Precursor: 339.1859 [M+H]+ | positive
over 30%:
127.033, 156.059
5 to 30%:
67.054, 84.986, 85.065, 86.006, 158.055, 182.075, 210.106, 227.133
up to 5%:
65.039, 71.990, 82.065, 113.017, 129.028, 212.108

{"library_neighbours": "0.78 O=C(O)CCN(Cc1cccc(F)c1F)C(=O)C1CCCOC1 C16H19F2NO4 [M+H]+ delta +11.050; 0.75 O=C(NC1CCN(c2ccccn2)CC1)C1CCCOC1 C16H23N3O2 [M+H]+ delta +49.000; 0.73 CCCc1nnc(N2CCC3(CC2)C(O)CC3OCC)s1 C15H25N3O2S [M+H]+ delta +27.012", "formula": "C16H26N4O2S", "fragments": "210.106 C10H16N3S+, 182.075 C8H12N3S+, 156.059 C6H10N3S+, 127.033 C5H7N2S+, 84.986 C2HN2S+", "groups": "amide, piperidine", "name": "N-{1-[5-(propan-2-yl)-1,3,4-thiadiazol-2-yl]piperidin-4-yl}oxane-4-carboxamide", "smiles": "CC(C)c1nnc(N2CCC(NC(=O)C3CCOCC3)CC2)s1", "instrument": "Bruker timsTOF Pro 2", "collision_energy": "60 eV", "ccs": "185.8"}
